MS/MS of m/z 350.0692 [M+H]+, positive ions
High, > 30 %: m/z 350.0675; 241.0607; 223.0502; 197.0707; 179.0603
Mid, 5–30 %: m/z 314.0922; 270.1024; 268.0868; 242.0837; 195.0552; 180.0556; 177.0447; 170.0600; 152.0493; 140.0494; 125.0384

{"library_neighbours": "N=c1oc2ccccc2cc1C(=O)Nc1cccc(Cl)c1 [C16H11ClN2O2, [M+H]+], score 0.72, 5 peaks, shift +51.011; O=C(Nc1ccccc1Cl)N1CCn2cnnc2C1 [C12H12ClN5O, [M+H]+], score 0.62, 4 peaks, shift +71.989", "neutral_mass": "349.0618", "candidate_formulas": "C19H12ClN3O2 (+0.3 ppm), C18H12N3O3P (+0.8 ppm), C8H17ClFN5O5S (-1.1 ppm), C8H15Cl2F2N7O2 (-3.8 ppm), C15H5F2N9 (-4.8 ppm); 50 CHNOPSFCl formulas within 5 ppm", "formula": "C19H12ClN3O2", "fragments": "314.0922 C19H12N3O2+, 223.0502 C13H7N2O2+, 197.0707 C12H9N2O+, 195.0552 C12H7N2O+, 179.0603 C12H7N2+", "neutral_losses": "ClH (hydrogen chloride) to 314.0922", "smiles": "Clc1cccc(Nc2nc3cc(C(=O)O)ccc3c3cnccc23)c1", "name": "Silmitasertib", "instrument": "Orbitrap ID-X, MSn scans merged into one pseudo-MS2", "collision_energy": "stepped or merged NCE 20/40/60"}
